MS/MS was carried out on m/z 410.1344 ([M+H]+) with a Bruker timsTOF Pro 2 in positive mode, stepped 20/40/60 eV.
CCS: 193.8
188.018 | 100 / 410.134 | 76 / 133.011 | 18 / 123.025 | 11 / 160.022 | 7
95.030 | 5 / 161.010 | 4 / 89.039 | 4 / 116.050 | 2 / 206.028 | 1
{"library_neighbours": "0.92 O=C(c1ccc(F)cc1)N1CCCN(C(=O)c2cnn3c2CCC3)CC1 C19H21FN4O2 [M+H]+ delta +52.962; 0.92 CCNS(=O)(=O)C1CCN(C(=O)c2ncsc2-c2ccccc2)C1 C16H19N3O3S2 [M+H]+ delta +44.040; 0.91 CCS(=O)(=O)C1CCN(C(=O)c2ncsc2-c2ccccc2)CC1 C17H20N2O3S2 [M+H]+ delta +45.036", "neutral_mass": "409.1260", "formula": "C22H20FN3O2S", "smiles": "c1ccc(F)cc1C(=O)N1CCCN(C(=O)c2ncsc2-c2ccccc2)CC1"}
